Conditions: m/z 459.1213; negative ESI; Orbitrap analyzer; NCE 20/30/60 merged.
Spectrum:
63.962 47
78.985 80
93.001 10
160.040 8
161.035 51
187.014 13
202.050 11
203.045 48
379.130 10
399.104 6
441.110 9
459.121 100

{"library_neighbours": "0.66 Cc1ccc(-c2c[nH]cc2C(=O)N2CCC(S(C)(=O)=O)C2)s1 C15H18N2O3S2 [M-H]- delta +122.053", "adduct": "[M-H]-", "formula": "C22H24N2O7S", "fragments": "379.130 C21H19N2O5-; 203.045 C10H7N2O3-; 202.050 C11H8NO3-; 187.014 C9H3N2O3-; 161.035 C8H5N2O2-; 93.001 C2H5O2S-; 78.985 CH3O2S-; 63.962 O2S-", "class": "Organoheterocyclic compounds > Isoindoles and derivatives > Isoindolines", "groups": "amide; imide; sulfone; methoxy; benzene ring", "name": "Apremilast", "smiles": "CCOc1cc(C(CS(C)(=O)=O)N2C(=O)c3cccc(NC(C)=O)c3C2=O)ccc1OC"}
